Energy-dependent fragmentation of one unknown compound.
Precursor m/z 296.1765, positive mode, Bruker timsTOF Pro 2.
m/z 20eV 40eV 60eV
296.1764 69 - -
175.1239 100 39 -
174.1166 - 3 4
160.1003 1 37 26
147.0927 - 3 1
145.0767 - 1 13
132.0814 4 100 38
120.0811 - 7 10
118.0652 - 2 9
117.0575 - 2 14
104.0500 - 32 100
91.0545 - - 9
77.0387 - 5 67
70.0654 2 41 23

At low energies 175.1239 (C11H15N2+) dominates the spectrum; 104.0500 (C7H6N+) does so at high energies.
Q: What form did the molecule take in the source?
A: [M+H]+
Q: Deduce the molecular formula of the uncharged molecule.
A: C18H21N3O
Q: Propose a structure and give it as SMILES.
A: O=C(CN1CCN(c2ccccc2)CC1)Nc1ccccc1
Q: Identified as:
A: N-phenyl-2-(4-phenylpiperazin-1-yl)acetamide
